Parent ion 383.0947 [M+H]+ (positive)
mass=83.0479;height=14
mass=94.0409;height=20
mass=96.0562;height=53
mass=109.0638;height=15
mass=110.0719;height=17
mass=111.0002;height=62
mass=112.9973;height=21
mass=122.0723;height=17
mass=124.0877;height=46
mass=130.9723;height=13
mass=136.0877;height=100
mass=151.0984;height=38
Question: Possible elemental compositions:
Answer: C16H19ClN4O3S (+2.1 ppm), C22H11FN4O2 (+2.1 ppm), C12H15FN10S2 (-8.5 ppm); 186 CHNOPSFCl formulas within 10 ppm
Question: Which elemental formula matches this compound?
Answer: C16H19ClN4O3S
Question: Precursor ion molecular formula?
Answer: C16H20ClN4O3S+
Question: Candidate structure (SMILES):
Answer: CCn1nccc1N1CCCC(NS(=O)(=O)c2ccc(Cl)cc2)C1=O
Question: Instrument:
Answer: Bruker timsTOF Pro 2
Question: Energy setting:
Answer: 60 eV
Question: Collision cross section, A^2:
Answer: 187.8
